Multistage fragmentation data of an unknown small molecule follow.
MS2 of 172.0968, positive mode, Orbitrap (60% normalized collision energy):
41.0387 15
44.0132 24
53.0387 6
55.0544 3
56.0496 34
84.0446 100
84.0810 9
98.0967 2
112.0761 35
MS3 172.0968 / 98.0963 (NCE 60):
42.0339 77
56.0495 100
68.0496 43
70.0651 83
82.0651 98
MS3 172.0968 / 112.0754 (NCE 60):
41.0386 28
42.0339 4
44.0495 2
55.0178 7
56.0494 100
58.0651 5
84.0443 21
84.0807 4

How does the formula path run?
C8H14NO3+, minus C2H2O3 gives C6H12N+
C8H14NO3+, minus C2H4O2 gives C6H10NO+
Q: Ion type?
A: [M+H]+
Q: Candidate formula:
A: C8H13NO3
Q: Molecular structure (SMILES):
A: CCN1C(=O)CCC1CC(=O)O
